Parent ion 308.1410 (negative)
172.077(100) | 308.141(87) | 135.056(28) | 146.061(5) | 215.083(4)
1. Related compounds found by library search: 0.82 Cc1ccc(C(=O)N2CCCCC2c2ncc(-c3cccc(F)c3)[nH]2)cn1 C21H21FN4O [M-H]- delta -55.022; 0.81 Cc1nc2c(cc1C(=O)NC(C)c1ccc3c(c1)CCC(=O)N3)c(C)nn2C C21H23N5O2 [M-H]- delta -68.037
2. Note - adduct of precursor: [M-H]-
3. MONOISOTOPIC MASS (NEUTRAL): 309.1477
4. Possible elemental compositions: C9H21FN7O2P (+1.4 ppm), C18H19N3O2 (+1.8 ppm), C15H20FN3O3 (-1.9 ppm), C10H24ClN7S (-6.4 ppm), C11H24N3O5P (+9.4 ppm); 27 CHNOPSFCl formulas within 10 ppm
5. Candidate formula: C18H19N3O2
6. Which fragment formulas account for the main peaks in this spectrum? 172.077 C11H10NO-, 146.061 C9H8NO-, 135.056 C7H7N2O-
7. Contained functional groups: amide; lactam; benzene ring; pyridine
8. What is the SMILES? Cc1ccc(C(=O)NC(C)c2ccc3c(c2)CC(=O)N3C)cn1
9. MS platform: Bruker timsTOF Pro 2
10. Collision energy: 20 eV
11. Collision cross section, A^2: 186.3
